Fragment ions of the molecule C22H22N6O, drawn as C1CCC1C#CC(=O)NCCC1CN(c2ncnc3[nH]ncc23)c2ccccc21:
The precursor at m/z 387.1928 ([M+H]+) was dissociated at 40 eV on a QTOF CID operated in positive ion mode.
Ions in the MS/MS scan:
77.0395  7.9
79.0187  11.8
107.0497  6.4
222.0799  2.0
223.0865  4.7
236.0938  20.7
250.1092  2.0
252.1247  3.4
262.1094  5.3
264.1251  18.6
281.1518  4.2
307.1309  10.1
359.1620  100.0
387.1934  8.1
CCS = 202.8
